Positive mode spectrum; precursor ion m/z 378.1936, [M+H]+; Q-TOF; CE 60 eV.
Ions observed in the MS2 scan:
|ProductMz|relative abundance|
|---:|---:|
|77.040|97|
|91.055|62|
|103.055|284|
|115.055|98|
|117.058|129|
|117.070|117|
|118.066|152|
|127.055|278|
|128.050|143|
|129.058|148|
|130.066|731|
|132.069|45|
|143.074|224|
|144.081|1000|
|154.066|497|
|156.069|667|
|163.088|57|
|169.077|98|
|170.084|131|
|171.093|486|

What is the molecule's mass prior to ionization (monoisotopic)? 377.1852
Proposed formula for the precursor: C21H24N5O2+
Identify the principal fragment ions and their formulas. 171.093 C11H11N2+; 170.084 C11H10N2+; 156.069 C10H8N2+; 154.066 C11H8N+; 130.066 C9H8N+; 129.058 C9H7N+; 128.050 C9H6N+; 118.066 C8H8N+
Interpret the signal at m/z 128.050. C9H6N+
Which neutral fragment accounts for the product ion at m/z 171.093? C10H13N3O2
Key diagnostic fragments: 91.055 = benzyl/tropylium; 77.040 = phenyl
Composition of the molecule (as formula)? C21H23N5O2
RDB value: 13
Which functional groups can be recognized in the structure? amide, aniline nitrogen, benzene ring, pyridine, morpholine, pyrazole
Proposed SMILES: Cc1ccn(-c2ccccc2CNC(=O)c2cc(N3CCOCC3)ccn2)n1
